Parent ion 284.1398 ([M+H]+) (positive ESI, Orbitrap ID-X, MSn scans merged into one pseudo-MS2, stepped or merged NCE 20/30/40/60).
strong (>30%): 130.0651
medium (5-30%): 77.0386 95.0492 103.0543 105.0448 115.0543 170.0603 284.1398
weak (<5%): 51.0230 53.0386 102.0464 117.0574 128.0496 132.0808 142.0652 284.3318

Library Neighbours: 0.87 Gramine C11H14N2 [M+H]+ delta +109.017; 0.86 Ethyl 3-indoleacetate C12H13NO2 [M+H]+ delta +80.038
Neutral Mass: 283.1321
Formula: C16H17N3O2
Fragments: 170.0603 C11H8NO+, 132.0808 C9H10N+, 130.0651 C9H8N+, 115.0543 C9H7+, 105.0448 C6H5N2+, 95.0492 C6H7O+, 77.0386 C6H5+, 51.0230 C4H3+
Smiles: C1(Cc2c[nH]c3ccccc23)NC(=O)C2CCCN2C1=O
